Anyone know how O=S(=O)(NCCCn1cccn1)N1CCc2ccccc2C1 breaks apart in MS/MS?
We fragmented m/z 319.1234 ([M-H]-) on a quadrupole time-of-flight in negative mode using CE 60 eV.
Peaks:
+, below 5% at m/z 65.0135	91.9809.
++, 5-30% at m/z 79.9813	102.0024.
+++, above 30% of base peak at m/z 63.9630	64.9704	67.0300.
CCS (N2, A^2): 176.3
